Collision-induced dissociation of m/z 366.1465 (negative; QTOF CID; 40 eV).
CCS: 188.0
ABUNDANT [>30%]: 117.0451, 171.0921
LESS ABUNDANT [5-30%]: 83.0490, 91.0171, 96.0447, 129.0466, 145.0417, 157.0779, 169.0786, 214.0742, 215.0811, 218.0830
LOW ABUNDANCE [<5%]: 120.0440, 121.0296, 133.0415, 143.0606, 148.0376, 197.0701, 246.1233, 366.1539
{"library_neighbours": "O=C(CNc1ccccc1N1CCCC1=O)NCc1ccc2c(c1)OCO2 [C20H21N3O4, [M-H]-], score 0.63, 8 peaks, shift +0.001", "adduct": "[M-H]-", "formula": "C20H21N3O4", "precursor_ion": "C20H20N3O4-", "groups": "amide, lactam, aniline nitrogen, benzene ring", "smiles": "CC1CN(CC(=O)NCc2ccc3c(c2)OCO3)c2ccccc2NC1=O"}
